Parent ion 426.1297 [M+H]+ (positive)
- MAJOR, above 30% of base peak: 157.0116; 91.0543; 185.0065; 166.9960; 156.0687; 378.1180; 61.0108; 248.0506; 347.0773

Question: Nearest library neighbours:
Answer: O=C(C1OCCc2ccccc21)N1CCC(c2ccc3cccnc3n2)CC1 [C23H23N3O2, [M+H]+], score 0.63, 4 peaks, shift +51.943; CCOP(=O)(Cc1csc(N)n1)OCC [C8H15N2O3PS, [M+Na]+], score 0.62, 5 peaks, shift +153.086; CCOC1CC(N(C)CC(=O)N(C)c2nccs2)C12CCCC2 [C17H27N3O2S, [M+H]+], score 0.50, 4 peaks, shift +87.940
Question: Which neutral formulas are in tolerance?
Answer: C20H14F3N7O (+2.9 ppm), C11H26ClFN5O7P (-4.3 ppm), C19H24FN3O3S2 (-4.4 ppm); 103 CHNOPSFCl formulas within 5 ppm
Question: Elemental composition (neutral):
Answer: C20H14F3N7O
Question: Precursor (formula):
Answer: C20H15F3N7O+
Question: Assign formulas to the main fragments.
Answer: 91.0543 C7H7+
Question: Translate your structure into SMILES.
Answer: Cc1ccc(-n2nnnc2-c2cnc(-c3ccc(C(N)=O)cc3)nc2C(F)(F)F)cc1
Question: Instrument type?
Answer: Orbitrap ID-X
Question: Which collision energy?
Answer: 60% (normalized)
